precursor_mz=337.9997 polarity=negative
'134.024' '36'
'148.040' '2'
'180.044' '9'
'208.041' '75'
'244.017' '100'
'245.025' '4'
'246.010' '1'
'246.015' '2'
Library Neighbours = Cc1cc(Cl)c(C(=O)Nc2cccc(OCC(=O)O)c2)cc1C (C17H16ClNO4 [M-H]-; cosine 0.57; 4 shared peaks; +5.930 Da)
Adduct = [M-H]-
Candidate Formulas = C15H6F4NO2P (-0.7 ppm), C15H11Cl2NO4 (+1.4 ppm), C13H10ClN3O4S (-3.2 ppm), C16H12Cl2FNS (+5.4 ppm); 106 CHNOPSFCl formulas within 10 ppm
Formula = C15H11Cl2NO4
Smiles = O=C(O)COc1cccc(NC(=O)c2cccc(Cl)c2Cl)c1
Name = 2-[3-(2,3-dichlorobenzamido)phenoxy]acetic acid
Instrument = Bruker timsTOF Pro 2
Collision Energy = 40 eV
Ccs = 168.7
